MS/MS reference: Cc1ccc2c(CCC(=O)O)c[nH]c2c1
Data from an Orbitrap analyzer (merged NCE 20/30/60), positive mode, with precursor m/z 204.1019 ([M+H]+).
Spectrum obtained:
S (30-100%): 144.081 | M (5-30%): 55.018 / 143.073 / 186.091 / 204.101 | W (0-5%): 57.070 / 91.054 / 115.054 / 130.065 / 142.066
